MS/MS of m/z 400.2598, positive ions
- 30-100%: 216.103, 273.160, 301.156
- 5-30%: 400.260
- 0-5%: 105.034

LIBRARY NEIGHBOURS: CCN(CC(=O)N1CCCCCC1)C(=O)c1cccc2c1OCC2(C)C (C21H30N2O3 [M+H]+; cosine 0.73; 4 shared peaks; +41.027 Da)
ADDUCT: [M+H]+
FORMULA: C23H33N3O3
PRECURSOR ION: C23H34N3O3+
FRAGMENTS: 301.156 C17H21N2O3+, 273.160 C16H21N2O2+, 216.103 C13H14NO2+
SMILES: CC(C)(NC(=O)C1CCCN(C(=O)c2ccccc2)C1)C(=O)NCC1CCCC1
NAME: 2-[(1-benzoylpiperidin-3-yl)formamido]-N-(cyclopentylmethyl)-2-methylpropanamide
INSTRUMENT: Bruker timsTOF Pro 2
COLLISION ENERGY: 20 eV
CCS: 201.2
